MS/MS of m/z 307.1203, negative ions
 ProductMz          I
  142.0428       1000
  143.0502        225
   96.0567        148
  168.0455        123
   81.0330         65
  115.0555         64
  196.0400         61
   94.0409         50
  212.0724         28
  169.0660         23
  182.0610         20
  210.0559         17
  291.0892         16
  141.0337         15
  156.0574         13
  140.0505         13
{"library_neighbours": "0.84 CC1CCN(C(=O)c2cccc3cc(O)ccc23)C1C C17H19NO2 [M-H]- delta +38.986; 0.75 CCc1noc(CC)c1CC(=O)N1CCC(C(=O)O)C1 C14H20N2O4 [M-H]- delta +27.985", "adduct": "[M-H]-", "neutral_mass": "308.1273", "formula": "C17H16N4O2", "precursor_ion": "C17H15N4O2-", "groups": "amide, phenol, benzene ring", "smiles": "CC1c2nncn2CCN1C(=O)c1cccc2cc(O)ccc12", "instrument": "Bruker timsTOF Pro 2", "collision_energy": "60 eV", "ccs": "175.6"}
